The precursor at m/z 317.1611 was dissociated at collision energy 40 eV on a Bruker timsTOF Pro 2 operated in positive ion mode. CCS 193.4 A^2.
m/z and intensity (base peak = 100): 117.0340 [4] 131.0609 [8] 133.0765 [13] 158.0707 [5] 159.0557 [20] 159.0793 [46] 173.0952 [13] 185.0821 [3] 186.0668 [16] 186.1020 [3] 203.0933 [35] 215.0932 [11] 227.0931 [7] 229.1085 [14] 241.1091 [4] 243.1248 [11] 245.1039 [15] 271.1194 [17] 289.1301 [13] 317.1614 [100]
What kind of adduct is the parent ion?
[M+H]+
Neutral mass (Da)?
316.1535
What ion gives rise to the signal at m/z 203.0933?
C10H11N4O+
Losses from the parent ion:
C2H6O (ethanol) to 271.1194
What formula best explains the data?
C16H20N4O3
Unsaturation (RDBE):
9
Proposed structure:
Cc1cc(C(=O)NC2COCC2OCC)ccc1-n1cncn1
